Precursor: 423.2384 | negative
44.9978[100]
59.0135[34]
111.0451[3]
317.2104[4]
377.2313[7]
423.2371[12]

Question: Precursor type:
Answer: [M+HCOO]-
Question: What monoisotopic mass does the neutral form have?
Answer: 378.2406
Question: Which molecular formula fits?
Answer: C22H34O5
Question: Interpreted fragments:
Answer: 377.2313 C22H33O5-, 317.2104 C20H29O3-, 111.0451 C6H7O2-, 59.0135 C2H3O2-, 44.9978 CHO2-
Question: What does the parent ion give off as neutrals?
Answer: CH2O2 (formic acid from the adduct) to 377.2313
Question: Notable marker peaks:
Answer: 59.0135 = acetate or sugar cross-ring ion
Question: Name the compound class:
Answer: Lipids and lipid-like molecules > Prenol lipids > Terpene lactones
Question: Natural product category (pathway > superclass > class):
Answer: Terpenoids; Diterpenoids; Labdane diterpenoids
Question: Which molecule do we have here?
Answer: vitexilactone
Question: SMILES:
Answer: C1(=O)C=C(CCC2(O)C(C)CC(OC(C)=O)C3C(C)(C)CCCC32C)CO1
Question: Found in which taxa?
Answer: Vitex rotundifolia, Vitex agnus-castus, Vitex trifolia, Vitex negundo
Question: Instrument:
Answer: Orbitrap ID-X, MSn scans merged into one pseudo-MS2
Question: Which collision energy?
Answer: stepped or merged NCE 15/20/40/60
